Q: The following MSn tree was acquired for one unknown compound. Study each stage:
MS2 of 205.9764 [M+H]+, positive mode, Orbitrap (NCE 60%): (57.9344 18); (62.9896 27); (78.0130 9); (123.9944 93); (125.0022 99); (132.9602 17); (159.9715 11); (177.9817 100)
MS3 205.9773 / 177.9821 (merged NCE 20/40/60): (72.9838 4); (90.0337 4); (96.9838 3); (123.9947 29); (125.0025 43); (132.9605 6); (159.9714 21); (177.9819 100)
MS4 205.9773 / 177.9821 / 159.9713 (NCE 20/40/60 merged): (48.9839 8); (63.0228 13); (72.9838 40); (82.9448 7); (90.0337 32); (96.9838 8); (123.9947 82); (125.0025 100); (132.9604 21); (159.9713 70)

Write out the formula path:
C7H6Cl2NO2+, minus CO gives C6H6Cl2NO+, minus H2O gives C6H4Cl2N+
1. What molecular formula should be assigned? C7H5Cl2NO2
2. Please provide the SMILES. O=C(O)Cc1ncc(Cl)cc1Cl
